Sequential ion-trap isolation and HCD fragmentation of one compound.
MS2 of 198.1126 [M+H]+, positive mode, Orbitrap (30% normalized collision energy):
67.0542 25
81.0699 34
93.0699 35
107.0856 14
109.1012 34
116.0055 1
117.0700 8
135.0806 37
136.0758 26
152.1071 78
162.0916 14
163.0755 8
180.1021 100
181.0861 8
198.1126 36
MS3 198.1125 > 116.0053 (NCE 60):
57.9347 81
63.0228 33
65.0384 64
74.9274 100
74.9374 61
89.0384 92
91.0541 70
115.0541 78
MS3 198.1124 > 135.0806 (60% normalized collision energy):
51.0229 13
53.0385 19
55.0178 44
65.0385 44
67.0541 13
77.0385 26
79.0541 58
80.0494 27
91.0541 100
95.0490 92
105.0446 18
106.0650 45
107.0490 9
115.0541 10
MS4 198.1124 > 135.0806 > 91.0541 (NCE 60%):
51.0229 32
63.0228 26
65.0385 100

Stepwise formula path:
C10H16NO3+ -(CH5NO2)-> C9H11O+ -(C2H4O)-> C7H7+
FORMULA	C10H15NO3
SMILES	O=C1CC(C(=O)O)C2CCCCC2N1
